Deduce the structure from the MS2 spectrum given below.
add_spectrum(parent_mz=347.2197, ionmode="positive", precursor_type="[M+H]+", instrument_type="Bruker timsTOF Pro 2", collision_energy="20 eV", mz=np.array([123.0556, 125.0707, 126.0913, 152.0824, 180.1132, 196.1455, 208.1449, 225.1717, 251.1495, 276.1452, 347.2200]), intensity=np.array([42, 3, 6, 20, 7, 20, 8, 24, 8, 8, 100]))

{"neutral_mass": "346.2117", "precursor_ion": "C17H27N6O2+", "fragments": "251.1495 C12H19N4O2+, 225.1717 C11H21N4O+, 196.1455 C10H18N3O+, 152.0824 C7H10N3O+, 123.0556 C6H7N2O+", "formula": "C17H26N6O2", "rdbe": "8", "groups": "amide, tertiary amine, morpholine, imidazole, pyrazole", "smiles": "c1(C2C(CNC(=O)CCc3c[nH]cn3)OCCN2CC)ccnn1C", "name": "N-{[(2S,3S)-4-ethyl-3-(1-methyl-1H-pyrazol-5-yl)morpholin-2-yl]methyl}-3-(1H-imidazol-4-yl)propanamide"}
